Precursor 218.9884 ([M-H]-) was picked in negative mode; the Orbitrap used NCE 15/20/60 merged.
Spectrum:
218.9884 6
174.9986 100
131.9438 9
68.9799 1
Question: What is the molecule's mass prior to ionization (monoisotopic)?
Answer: 219.9961
Question: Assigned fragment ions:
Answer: 174.9986 C7H8ClOS-; 131.9438 C4HClOS-
Question: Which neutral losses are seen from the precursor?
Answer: CO2 (carbon dioxide) to 174.9986
Question: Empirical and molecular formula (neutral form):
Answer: C8H9ClO3S
Question: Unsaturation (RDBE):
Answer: 4
Question: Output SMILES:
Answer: CC(C)Oc1cc(C(=O)O)sc1Cl
Question: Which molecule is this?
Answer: 5-Chloro-4-isopropoxythiophene-2-carboxylic acid
